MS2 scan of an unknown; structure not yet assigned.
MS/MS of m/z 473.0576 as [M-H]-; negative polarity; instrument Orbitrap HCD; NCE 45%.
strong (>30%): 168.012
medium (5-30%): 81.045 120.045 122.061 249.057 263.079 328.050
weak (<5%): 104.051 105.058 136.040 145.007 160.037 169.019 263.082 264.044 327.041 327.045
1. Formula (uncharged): C18H17F3N4O4S2
2. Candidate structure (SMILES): c1cc(NS(=O)(=O)c2ccn(C)n2)cc(S(=O)(=O)Nc2cccc(C(F)(F)F)c2)c1C
